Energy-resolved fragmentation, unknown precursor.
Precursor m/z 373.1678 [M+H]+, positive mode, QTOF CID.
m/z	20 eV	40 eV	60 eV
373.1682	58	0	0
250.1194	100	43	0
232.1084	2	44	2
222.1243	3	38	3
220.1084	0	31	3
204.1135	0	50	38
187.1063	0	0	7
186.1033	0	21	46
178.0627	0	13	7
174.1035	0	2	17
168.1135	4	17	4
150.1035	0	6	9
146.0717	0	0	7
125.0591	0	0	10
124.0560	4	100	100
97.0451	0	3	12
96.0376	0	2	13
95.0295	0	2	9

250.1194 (C12H16N3O3+) dominates at low energy and 124.0560 (C7H7FN+) at high energy.
Question: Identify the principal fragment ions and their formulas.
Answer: 250.1194 C12H16N3O3+; 232.1084 C12H14N3O2+; 222.1243 C11H16N3O2+; 220.1084 C11H14N3O2+; 204.1135 C11H14N3O+; 168.1135 C8H14N3O+; 124.0560 C7H7FN+; 97.0451 C6H6F+
Question: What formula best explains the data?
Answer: C19H21FN4O3
Question: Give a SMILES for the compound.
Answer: O=C(Nc1cc(C2CCOCC2)[nH]n1)C1CC(=O)N(c2ccc(F)cc2)C1
Question: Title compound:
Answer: 1-(4-fluorophenyl)-N-[5-(oxan-4-yl)-1H-pyrazol-3-yl]-5-oxopyrrolidine-3-carboxamide
